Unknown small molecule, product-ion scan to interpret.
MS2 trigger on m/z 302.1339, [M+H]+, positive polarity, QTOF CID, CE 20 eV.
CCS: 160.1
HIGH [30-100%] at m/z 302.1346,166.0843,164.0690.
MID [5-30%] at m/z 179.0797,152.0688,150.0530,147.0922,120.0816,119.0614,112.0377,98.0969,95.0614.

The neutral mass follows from [M+H]+ as 302.1339 - 1.0073 = 301.1266 Da.
There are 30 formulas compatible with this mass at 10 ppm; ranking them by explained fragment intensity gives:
C11H14F3N7 +1.1 ppm, 78%
C10H19ClF3N5 -4.9 ppm, 71%
C10H18F3N3O4 +5.6 ppm, 71%
C15H18F3NO2 -7.8 ppm, 66%
The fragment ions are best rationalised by C11H14F3N7 (delta +1.1 ppm, RDBE 7).
Top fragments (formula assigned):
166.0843 C7H11F3N+, loss of C4H4N6
164.0690 C7H9F3N+, loss of C4H6N6
152.0688 C6H9F3N+, loss of C5H6N6
112.0377 C3H5F3N+, loss of C8H10N6
98.0969 C6H12N+, loss of C5H3F3N6
Assigned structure FC(F)(F)CN1CCC(CNc2ccc3nnnn3n2)C1; molecular formula C11H14F3N7.
